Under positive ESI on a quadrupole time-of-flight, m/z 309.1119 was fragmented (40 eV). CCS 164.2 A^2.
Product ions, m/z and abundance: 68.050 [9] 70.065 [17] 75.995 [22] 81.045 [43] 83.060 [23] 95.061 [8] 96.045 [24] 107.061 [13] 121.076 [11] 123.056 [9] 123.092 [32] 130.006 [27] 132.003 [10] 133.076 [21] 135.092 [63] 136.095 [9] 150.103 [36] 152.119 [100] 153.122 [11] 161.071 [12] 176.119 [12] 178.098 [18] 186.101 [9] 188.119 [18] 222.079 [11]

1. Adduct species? [M+H]+
2. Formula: C14H17ClN4O2
3. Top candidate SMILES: C(C(=O)N1CCCC(c2ccn[nH]2)C1)c1c(C)noc1Cl
4. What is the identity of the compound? 2-(5-chloro-3-methyl-1,2-oxazol-4-yl)-1-[3-(1H-pyrazol-5-yl)piperidin-1-yl]ethan-1-one
